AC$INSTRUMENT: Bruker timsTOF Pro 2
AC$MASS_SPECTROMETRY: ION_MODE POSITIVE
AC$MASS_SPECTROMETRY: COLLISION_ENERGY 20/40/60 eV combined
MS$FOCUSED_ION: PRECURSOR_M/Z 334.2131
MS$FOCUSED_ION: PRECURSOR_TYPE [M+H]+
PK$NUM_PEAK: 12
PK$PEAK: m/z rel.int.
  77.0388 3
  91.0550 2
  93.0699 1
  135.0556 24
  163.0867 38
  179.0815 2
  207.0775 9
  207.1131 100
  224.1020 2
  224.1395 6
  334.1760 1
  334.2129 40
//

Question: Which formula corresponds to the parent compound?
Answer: C18H27N3O3
Question: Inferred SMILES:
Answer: CCn1nc(C(=O)NC2CC3(CC(O)C3)C2)c2c1C(C)OC(C)C2
